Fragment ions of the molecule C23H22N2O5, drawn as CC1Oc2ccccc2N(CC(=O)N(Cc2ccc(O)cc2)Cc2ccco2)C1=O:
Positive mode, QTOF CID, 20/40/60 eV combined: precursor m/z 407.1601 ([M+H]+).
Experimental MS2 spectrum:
77.0364	3
104.0631	31	C8H8+
106.0665	3	C7H8N+
129.0697	3
165.0780	3
184.0371	4
193.0683	100
195.0621	3
228.1005	6
256.0985	6	C15H14NO3+
284.0906	5	C16H14NO4+
301.1139	3
312.1397	6
394.1465	3
CCS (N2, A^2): 203.4
